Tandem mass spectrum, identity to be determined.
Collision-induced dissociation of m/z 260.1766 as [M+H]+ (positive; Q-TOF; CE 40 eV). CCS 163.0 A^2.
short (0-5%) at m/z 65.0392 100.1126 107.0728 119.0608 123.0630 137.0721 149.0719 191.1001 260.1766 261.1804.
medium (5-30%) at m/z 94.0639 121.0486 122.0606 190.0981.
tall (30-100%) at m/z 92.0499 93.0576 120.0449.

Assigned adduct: [M+H]+. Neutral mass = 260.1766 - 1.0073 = 259.1693 Da.
Of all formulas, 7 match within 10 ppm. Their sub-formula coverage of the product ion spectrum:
C12H22FN3O2 -1.1 ppm, 15%
C15H21N3O +3.3 ppm, 92%
C8H18FN9 +9.3 ppm, 40%
C8H18FN9 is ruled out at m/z 149.0719, a fragment that C15H21N3O explains as C8H9N2O+.
Record: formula C15H21N3O; mass accuracy +3.3 ppm; RDBE 7; chosen by fragment support.
Observed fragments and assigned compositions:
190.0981 C10H12N3O+, loss of C5H10
122.0606 C7H8NO+, loss of C8H14N2
120.0449 C7H6NO+, loss of C8H16N2
93.0576 C6H7N+, loss of C9H15N2O
92.0499 C6H6N+, loss of C9H16N2O
Possible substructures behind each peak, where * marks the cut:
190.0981 *N(CCC#N)C(=O)c1cccnc1C
122.0606 *C(=O)c1cccnc1C
120.0449 *C(=O)c1cccnc1C
93.0576 *c1cccnc1C
The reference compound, Cc1ncccc1C(=O)N(CCC#N)CC(C)(C)C, has the formula C15H21N3O.
